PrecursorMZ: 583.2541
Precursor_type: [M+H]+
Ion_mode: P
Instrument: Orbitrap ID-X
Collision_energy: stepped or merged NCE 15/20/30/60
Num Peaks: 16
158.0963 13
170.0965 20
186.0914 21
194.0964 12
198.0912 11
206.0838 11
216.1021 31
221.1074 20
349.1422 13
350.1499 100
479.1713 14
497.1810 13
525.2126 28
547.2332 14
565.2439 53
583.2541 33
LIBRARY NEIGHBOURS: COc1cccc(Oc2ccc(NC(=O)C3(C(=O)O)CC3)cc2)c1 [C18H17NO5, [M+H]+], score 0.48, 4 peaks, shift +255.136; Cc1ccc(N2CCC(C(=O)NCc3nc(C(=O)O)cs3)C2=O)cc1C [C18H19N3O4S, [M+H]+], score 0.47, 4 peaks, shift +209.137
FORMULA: C33H34N4O6
FRAGMENTS: 565.2439 C33H33N4O5+; 525.2126 C30H29N4O5+; 350.1499 C20H20N3O3+; 216.1021 C13H14NO2+; 186.0914 C12H12NO+
NAME: Okaramine D
SMILES: COC1C2(O)C(=O)N3C=CC(C)(C)c4[nH]c5ccccc5c4C=C3C(=O)N2C23C(CO)C(C)(C)N2c2ccccc2C13O
REPORTED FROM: Penicillium simplicissimum
